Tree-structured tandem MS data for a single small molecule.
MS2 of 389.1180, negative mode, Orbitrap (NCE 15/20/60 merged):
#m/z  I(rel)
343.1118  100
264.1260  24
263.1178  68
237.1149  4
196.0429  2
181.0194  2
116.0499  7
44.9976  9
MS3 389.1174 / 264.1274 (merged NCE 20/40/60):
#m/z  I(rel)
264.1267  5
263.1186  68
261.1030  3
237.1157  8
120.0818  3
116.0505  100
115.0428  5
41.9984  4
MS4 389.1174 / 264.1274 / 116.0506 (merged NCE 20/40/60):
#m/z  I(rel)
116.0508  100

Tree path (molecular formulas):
C19H21N2O5S-, minus C2H5O4S gives C17H16N2O-, minus C9H10NO gives C8H6N-
Adduct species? [M+HCOO]-. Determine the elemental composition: C18H20N2O3S. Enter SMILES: CCc1ccc(NC(=O)c2ccc3c(c2)CCN3S(C)(=O)=O)cc1.
